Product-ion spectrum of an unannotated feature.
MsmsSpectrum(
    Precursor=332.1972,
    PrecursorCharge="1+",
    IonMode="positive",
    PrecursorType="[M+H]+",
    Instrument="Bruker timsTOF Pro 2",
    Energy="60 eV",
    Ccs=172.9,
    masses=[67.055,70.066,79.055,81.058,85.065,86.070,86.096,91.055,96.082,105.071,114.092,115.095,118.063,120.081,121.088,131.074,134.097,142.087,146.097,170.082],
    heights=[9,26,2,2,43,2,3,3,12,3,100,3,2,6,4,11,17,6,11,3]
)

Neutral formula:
C18H25N3O3
Which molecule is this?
3-hydroxy-1-[2-(1-methyl-2,3,4,5-tetrahydro-1H-1,4-benzodiazepin-4-yl)-2-oxoethyl]azepan-2-one
Please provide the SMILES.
CN1CCN(C(=O)CN2CCCCC(O)C2=O)Cc2ccccc21
